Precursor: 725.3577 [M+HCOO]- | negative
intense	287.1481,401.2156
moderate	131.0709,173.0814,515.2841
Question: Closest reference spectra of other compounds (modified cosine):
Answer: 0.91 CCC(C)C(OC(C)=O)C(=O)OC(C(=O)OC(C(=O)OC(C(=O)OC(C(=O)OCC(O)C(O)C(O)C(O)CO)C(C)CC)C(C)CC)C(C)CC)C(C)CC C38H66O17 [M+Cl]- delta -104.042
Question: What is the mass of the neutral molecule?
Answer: 680.3619
Question: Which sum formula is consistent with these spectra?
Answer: C32H56O15
Question: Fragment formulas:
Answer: 515.2841 C26H43O10-, 401.2156 C20H33O8-, 287.1481 C14H23O6-, 173.0814 C8H13O4-, 131.0709 C6H11O3-
Question: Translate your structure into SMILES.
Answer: CCC(C)C(OC(C)=O)C(=O)OC(C(=O)OC(C(=O)OC(C(=O)OCC(O)C(O)C(O)C(O)CO)C(C)CC)C(C)CC)C(C)CC
Question: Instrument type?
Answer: Orbitrap ID-X
Question: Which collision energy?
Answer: 20% (normalized)
